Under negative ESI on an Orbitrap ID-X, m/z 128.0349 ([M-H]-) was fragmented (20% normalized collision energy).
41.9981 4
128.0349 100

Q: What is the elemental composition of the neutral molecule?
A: C5H7NO3
Q: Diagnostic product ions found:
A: 41.9981 = cyanate
Q: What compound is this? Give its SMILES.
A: O=C1CCC(C(=O)O)N1
Q: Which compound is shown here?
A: L-Pyroglutamic acid
